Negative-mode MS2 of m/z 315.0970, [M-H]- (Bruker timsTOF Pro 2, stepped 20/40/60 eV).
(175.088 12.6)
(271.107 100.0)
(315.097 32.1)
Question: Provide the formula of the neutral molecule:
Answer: C14H15F3N2O3
Question: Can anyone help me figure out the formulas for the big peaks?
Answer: 271.107 C13H14F3N2O-, 175.088 C10H11N2O-
Question: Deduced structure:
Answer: C1CC1CN(CCC(F)(F)F)C(=O)c1ccc(C(=O)O)nc1
Question: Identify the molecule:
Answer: 5-[(cyclopropylmethyl)(3,3,3-trifluoropropyl)carbamoyl]pyridine-2-carboxylic acid
